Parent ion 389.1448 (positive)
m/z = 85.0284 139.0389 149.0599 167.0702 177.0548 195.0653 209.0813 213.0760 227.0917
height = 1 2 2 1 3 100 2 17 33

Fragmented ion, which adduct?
[M+H]+
Uncharged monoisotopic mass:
388.1369
Write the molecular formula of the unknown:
C17H24O10
Interpreted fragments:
227.0917 C11H15O5+, 213.0760 C10H13O5+, 195.0653 C10H11O4+
Losses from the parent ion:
C6H10O5 (an anhydrohexose) to 227.0917
Biosynthetic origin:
Terpenoids; Monoterpenoids; Iridoids monoterpenoids
Any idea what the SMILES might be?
COC(=O)C1=COC(OC2OC(CO)C(O)C(O)C2O)C2C(C)CC(=O)C12
Compound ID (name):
Verbenalin
Known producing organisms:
Verbena officinalis, Verbena hastata, Penstemon secundiflorus and others
Which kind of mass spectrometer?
Orbitrap ID-X
Collision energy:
15% (normalized)
